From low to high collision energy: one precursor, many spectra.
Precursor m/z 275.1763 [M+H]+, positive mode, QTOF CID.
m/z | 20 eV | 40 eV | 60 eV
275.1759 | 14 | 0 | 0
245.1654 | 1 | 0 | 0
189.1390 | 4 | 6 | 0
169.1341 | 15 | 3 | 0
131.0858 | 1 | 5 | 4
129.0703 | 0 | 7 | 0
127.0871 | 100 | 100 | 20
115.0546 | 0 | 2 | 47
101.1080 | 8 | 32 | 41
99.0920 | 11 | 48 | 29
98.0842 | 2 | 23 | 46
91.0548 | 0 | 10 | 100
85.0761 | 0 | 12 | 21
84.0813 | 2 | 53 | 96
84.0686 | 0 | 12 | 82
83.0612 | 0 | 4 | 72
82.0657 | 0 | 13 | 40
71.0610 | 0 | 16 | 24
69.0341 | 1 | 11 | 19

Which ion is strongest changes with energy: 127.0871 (C6H11N2O+) at the low end, 91.0548 (C7H7+) at the high end.
Peak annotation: 169.1341 C9H17N2O+, 127.0871 C6H11N2O+, 115.0546 C9H7+, 101.1080 C5H13N2+, 99.0920 C5H11N2+, 98.0842 C5H10N2+, 91.0548 C7H7+, 85.0761 C4H9N2+
Molecular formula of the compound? C16H22N2O2
Which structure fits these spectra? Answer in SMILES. CC1CN(C(=O)C2CCOC2c2ccccc2)CCN1
Name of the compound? (3R)-3-methyl-1-[(2RS,3RS)-2-phenyloxolane-3-carbonyl]piperazine
